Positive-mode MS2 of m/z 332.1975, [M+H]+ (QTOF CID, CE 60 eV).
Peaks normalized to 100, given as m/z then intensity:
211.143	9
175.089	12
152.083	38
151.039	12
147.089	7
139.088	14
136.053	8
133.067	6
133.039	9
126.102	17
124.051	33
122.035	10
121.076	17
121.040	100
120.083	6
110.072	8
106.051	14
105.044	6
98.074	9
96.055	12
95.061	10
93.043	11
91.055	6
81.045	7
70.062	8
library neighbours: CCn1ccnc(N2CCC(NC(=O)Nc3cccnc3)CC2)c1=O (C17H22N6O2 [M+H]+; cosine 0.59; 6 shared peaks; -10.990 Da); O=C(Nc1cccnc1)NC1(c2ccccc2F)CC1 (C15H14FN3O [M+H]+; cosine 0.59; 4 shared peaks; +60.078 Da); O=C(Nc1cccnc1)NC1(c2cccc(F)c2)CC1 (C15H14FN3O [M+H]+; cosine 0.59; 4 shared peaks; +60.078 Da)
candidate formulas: C13H28F3N3OS (-0.9 ppm), C18H25N3O3 (+1.9 ppm), C13H25F4N3O2 (+5.8 ppm); 23 CHNOPSFCl formulas within 10 ppm
formula: C18H25N3O3
smiles: N(C(=O)c1ccc(NCC2CC2)nc1)C1CC(O)C12CCOCC2
